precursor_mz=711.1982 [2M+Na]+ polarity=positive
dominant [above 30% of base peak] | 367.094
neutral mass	344.1042
formula	C14H20N2O6S
instrument	Bruker timsTOF Pro 2
collision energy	40 eV
ccs	239.0
